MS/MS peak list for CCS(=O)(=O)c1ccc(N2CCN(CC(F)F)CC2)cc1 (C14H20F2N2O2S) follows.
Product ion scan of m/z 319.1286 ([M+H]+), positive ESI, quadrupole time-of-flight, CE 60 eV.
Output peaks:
Ion m/z|Rel. Int.|label
88.056|0.25|C4H7FN+
91.054|0.16|
104.050|0.16|C7H6N+
105.057|0.12|C7H7N+
106.065|0.06|C7H8N+
108.062|0.16|C4H8F2N+
117.058|0.09|C8H7N+
118.065|0.71|C8H8N+
119.073|1.00|C8H9N+
132.081|0.09|C9H10N+
184.043|0.09|C8H10NO2S+
212.075|0.06|C10H14NO2S+
CCS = 179.9
